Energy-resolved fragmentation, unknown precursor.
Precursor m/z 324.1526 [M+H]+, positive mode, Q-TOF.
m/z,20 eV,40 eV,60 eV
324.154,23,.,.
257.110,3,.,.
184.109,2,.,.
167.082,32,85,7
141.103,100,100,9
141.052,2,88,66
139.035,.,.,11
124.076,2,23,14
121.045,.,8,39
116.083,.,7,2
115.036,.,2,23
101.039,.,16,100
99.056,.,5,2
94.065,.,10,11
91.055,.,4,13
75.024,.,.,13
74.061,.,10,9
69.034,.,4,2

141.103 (C7H13N2O+) is most intense at low collision energy but is overtaken by 101.039 (C8H5+) at high collision energy.
FRAGMENTS: 167.082 C8H11N2O2+, 141.103 C7H13N2O+, 141.052 C8H7F2+, 139.035 C8H5F2+, 115.036 C6H5F2+, 101.039 C8H5+, 94.065 C6H8N+, 91.055 C7H7+
FORMULA: C16H19F2N3O2
SMILES: CC(NC(=O)N1CC(NC(=O)C2CC2)C1)c1cccc(F)c1F
